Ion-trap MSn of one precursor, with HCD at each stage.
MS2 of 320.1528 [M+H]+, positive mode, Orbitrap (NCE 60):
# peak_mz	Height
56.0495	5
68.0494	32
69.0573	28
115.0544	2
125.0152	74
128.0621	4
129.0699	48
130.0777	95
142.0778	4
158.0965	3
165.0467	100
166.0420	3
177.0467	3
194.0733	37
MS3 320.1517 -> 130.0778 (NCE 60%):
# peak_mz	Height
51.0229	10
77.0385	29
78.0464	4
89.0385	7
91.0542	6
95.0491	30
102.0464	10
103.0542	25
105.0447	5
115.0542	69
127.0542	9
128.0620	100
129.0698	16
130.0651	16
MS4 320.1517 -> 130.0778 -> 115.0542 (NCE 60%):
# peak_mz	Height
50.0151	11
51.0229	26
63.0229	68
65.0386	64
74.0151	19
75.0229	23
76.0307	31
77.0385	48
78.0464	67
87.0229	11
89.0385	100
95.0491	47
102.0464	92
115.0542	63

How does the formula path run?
C17H23ClN3O+ -(C7H13ClN3O)-> C10H10+ -(CH3)-> C9H7+
{"formula": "C17H22ClN3O", "smiles": "CC(C)(C)c1nnc(CN2CCCC2c2ccccc2Cl)o1"}
